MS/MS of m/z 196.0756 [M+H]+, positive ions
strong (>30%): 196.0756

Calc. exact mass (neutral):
195.0684
Elemental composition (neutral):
C13H9NO
Instrument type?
Orbitrap ID-X
CE:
NCE 20%
